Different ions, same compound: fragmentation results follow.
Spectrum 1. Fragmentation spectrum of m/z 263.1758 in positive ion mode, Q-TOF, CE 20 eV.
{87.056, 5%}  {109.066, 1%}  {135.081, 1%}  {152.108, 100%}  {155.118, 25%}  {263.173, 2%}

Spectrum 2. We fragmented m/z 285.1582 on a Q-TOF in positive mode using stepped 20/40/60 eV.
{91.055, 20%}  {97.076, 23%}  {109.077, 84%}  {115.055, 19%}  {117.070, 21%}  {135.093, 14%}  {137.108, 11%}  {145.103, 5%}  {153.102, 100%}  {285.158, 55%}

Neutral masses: 262.1685 from 263.1758 as [M+H]+; 262.1690 from 285.1582 as [M+Na]+.
Q: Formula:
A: C15H22N2O2
Q: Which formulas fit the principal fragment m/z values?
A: from the [M+Na]+ precursor, 153.102 C8H13N2O+; 117.070 C9H9+; 109.077 C6H9N2+; 97.076 C5H9N2+; 91.055 C7H7+
Q: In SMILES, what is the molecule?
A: Cc1cccc(OCCNC(=O)NC2CCCC2)c1
Q: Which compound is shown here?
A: 3-cyclopentyl-1-[2-(3-methylphenoxy)ethyl]urea
